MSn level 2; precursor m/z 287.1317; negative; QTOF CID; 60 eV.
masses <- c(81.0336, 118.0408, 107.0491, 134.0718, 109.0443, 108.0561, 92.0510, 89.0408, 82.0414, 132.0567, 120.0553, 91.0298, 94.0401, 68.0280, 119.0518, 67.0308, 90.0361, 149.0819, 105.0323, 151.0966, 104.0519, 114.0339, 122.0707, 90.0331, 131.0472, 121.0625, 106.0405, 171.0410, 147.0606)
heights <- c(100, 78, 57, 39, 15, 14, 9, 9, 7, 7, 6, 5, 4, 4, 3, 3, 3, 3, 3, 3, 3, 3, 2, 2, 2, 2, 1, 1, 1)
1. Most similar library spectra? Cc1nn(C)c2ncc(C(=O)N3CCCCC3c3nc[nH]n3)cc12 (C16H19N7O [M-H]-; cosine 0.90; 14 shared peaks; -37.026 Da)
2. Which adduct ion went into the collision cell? [M-H]-
3. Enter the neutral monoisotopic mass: 288.1386
4. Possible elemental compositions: C7H19ClF2N8 (+0.2 ppm), C15H17FN4O (+1.2 ppm), C14H24O4S (-1.9 ppm), C7H21FN6O3S (+3.4 ppm), C12H23F3O2S (+6.6 ppm); 24 CHNOPSFCl formulas within 10 ppm
5. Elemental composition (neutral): C15H17FN4O
6. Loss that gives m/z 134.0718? C8H8FNO
7. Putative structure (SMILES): Cc1cc(F)ccc1C(=O)N1CCCCC1c1nc[nH]n1
